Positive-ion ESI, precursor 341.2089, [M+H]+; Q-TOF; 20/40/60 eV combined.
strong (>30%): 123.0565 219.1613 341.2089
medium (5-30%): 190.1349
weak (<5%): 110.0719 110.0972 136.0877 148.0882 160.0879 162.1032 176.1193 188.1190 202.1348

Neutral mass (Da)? 340.2012. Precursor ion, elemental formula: C18H25N6O+. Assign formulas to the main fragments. 219.1613 C12H19N4+; 190.1349 C11H16N3+; 123.0565 C6H7N2O+. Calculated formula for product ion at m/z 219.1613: C12H19N4+. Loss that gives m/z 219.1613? C6H6N2O. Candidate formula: C18H24N6O. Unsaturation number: 10. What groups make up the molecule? amide, pyrrolidine, pyrazole. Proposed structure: Cc1[nH]nc(C(=O)N2CC(c3nc(C4CC4)n[nH]3)C(C3CC3)C2)c1C.
